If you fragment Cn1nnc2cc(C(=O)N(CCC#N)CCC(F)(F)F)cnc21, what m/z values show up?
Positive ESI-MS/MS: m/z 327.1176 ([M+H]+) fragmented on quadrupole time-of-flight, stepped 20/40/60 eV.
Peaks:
strong (>30%): 327.1185
medium (5-30%): 298.0843 274.0918 152.0888 135.0294 133.0426 133.0390 129.0458 107.0609 [C6H7N2+] 106.0486 [C4H6F2N+] 79.0411
